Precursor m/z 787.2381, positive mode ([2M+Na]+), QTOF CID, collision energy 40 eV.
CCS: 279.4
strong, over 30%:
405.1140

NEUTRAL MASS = 382.1241
FORMULA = C20H16F2N4O2
RDBE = 14
